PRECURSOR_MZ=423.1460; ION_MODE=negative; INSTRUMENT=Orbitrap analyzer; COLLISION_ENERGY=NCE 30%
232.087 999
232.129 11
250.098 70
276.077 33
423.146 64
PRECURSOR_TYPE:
[M-H]-
Calc. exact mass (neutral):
424.1535
Formulas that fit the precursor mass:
C25H20N4O3 (-0.6 ppm), C16H28F4O6S (-2.3 ppm), C14H31ClF2N4O2S2 (-2.9 ppm); 99 CHNOPSFCl formulas within 5 ppm
Neutral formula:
C25H20N4O3
Which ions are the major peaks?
232.087 C15H10N3-
For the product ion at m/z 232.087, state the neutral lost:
C10H9NO3
Compound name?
ETHYL 3-[2-PHENYL-4-(PYRIDIN-4-YL)PYRIMIDINE-5-AMIDO]BENZOATE
Putative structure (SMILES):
CCOC(=O)c1cccc(NC(=O)c2cnc(-c3ccccc3)nc2-c2ccncc2)c1
